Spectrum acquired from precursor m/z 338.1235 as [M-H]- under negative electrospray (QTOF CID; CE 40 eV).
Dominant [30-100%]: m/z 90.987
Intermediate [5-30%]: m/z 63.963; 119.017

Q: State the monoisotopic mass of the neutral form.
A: 339.1304
Q: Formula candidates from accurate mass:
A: C17H22FNO3S (+1.0 ppm), C17H20ClF2N3 (-1.8 ppm), C20H21NO2S (+4.4 ppm), C8H21F3N5O4P (+7.2 ppm), C14H26FNO3S2 (-9.0 ppm); 50 CHNOPSFCl formulas within 10 ppm
Q: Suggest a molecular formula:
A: C17H22FNO3S
Q: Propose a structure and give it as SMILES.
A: O=C(NCC1(c2ccc(F)cc2)CCCC1)C1CCCS1(=O)=O
Q: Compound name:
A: N-{[1-(4-fluorophenyl)cyclopentyl]methyl}-1,1-dioxo-1lambda6-thiolane-2-carboxamide
